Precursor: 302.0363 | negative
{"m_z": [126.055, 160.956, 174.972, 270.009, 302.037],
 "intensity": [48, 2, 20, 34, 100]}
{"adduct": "[M-H]-", "formula": "C13H15Cl2NO3", "precursor_ion": "C13H14Cl2NO3-", "smiles": "COc1cc(Cl)c(Cl)cc1C(=O)NC1CCCC1O", "instrument": "Bruker timsTOF Pro 2", "collision_energy": "stepped 20/40 eV", "ccs": "166.7"}
